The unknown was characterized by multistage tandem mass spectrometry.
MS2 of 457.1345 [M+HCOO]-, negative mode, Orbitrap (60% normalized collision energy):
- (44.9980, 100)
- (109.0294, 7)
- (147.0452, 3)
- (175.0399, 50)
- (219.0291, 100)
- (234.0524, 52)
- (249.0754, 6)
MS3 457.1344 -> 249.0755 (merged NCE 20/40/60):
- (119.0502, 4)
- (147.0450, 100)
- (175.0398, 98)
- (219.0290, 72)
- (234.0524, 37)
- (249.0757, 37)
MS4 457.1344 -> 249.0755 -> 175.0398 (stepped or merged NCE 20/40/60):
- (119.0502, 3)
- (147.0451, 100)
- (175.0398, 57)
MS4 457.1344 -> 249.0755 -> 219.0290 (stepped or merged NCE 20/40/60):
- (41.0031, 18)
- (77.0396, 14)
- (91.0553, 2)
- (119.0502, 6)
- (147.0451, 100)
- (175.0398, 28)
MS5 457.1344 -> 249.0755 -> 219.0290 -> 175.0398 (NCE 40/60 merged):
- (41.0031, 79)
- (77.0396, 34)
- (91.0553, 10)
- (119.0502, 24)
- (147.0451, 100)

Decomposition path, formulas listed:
C20H25O12- -(C7H12O7)-> C13H13O5- -(C2H6)-> C11H7O5- -(CO2)-> C10H7O3-
FORMULA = C19H24O10
CLASS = Phenylpropanoids and polyketides > Coumarins and derivatives > Coumarin glycosides
SMILES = COc1c(C)c(=O)oc2c(OC3OC(CO)C(O)C(O)C3O)c(OC)cc(C)c12
